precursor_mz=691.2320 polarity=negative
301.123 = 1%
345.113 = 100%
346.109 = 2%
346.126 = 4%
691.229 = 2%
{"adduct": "[2M-H]-", "formula": "C14H22N2O6S", "fragments": "345.113 C14H21N2O6S-", "groups": "carboxylic acid; amide; sulfonamide; morpholine", "smiles": "O=C(O)C1CN(S(=O)(=O)C2CN(C(=O)C3CCCC3)C2)CCO1", "instrument": "Bruker timsTOF Pro 2", "collision_energy": "20 eV", "ccs": "244.6"}
